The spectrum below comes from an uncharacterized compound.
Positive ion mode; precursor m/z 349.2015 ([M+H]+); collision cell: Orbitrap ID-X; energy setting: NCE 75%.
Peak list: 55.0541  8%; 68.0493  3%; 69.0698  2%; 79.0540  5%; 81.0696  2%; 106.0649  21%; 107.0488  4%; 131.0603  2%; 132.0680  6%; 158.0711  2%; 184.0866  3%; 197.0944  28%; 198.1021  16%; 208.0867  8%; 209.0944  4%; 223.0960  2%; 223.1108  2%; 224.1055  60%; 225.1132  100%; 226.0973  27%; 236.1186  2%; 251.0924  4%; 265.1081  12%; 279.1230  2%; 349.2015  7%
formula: C21H24N4O
name: 3-CYCLOPENTYL-N-(4-{7-METHYLIMIDAZO[1,2-A]PYRIMIDIN-2-YL}PHENYL)PROPANAMIDE
smiles: Cc1ccn2cc(-c3ccc(NC(=O)CCC4CCCC4)cc3)nc2n1
